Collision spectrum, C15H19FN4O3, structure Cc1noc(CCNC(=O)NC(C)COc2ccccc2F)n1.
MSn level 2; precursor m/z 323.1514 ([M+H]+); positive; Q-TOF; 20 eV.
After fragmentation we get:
99.056,0.37;128.083,1.00;153.072,0.08;154.062,0.10;170.098,0.50;323.152,0.08
